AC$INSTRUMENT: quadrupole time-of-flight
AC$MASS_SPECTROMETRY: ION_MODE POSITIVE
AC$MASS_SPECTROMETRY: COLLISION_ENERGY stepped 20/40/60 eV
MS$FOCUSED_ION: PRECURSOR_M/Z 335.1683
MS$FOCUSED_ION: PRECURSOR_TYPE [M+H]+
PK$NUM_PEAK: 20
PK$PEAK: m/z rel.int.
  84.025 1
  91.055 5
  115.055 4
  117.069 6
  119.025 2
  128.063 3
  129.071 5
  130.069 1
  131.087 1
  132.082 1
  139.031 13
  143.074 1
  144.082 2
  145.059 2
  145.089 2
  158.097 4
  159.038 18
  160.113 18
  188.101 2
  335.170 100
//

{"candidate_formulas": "C9H22ClF3N8 (+0.7 ppm), C17H20F2N4O (+1.5 ppm), C13H27N4O2PS (+5.4 ppm), C11H25ClF2N4O3 (+8.1 ppm); 39 CHNOPSFCl formulas within 10 ppm", "formula": "C17H20F2N4O", "fragments": "159.038 C6H5F2N2O+; 139.031 C6H4FN2O+; 117.069 C9H9+", "smiles": "CN1CC(NC(=O)c2ccnn2CC(F)F)C(c2ccccc2)C1", "name": "1-(2,2-difluoroethyl)-N-(1-methyl-4-phenylpyrrolidin-3-yl)-1H-pyrazole-5-carboxamide"}
